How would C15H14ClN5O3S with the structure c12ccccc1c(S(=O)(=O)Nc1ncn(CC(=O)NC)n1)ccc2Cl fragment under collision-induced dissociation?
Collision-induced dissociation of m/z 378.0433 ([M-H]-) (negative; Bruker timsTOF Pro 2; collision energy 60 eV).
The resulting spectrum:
82.028 ... 2
103.969 ... 5
161.017 ... 100
165.046 ... 16
174.013 ... 2
176.028 ... 21
177.012 ... 19
186.012 ... 3
201.022 ... 38
205.054 ... 2
206.061 ... 3
224.978 ... 14
239.990 ... 5
241.029 ... 53
264.984 ... 30
304.992 ... 8
